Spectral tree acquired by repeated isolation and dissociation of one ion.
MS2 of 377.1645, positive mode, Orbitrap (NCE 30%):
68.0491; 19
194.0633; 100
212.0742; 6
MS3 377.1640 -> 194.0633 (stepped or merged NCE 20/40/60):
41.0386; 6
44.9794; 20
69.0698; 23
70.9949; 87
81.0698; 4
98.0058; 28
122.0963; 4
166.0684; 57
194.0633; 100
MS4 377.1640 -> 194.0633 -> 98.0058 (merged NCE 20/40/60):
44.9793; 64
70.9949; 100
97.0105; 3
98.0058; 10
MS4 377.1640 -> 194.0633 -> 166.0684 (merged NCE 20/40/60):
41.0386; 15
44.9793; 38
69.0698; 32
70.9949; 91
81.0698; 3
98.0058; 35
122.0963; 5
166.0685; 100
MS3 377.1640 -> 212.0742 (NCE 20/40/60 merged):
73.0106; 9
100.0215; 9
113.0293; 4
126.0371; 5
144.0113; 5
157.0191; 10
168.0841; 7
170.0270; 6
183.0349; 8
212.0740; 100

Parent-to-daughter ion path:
C18H25N4O3S+ -(C8H13N3O2)-> C10H12NOS+ -(C6H8O)-> C4H4NS+
C18H25N4O3S+ -(C8H13N3O2)-> C10H12NOS+ -(CO)-> C9H12NS+
Precursor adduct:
[M+H]+
Which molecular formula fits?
C18H24N4O3S
Molecular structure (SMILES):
CCc1nnc(C2CC(O)CN2C(=O)c2sc(C3CCCC3)nc2C)o1
